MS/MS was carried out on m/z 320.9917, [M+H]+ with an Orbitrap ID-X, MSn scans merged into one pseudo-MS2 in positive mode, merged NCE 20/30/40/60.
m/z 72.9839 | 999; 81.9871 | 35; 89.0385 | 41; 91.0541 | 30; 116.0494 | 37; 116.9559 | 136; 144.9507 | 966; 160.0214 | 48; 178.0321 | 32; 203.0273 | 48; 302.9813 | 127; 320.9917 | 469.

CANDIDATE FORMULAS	C14H9ClN2OS2 (-0.2 ppm), C9H6FN2O8P (-0.5 ppm), C8H10F2O7S2 (+2.6 ppm), C7H6ClF4N4O2P (-2.7 ppm); 41 CHNOPSFCl formulas within 5 ppm
FORMULA	C14H9ClN2OS2
PRECURSOR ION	C14H10ClN2OS2+
SMILES	O=C(Nc1nc(-c2ccccc2)cs1)c1ccc(Cl)s1
NAME	5-chloro-N-(4-phenyl-1,3-thiazol-2-yl)thiophene-2-carboxamide
